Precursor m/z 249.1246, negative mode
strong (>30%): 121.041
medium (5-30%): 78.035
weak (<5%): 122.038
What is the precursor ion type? [M-H]-
Candidate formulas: C13H18N2O3 (+0.5 ppm), C11H20F2N2S (+1.4 ppm), C8H19ClN6O (+4.0 ppm), C11H23O4P (-6.1 ppm); 9 CHNOPSFCl formulas within 10 ppm
What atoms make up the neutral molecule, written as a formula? C13H18N2O3
SMILES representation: c1cnccc1C(=O)NCC(CC)(CC)C(=O)O
Instrument: Bruker timsTOF Pro 2
Which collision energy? 40 eV
Collision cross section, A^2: 159.3
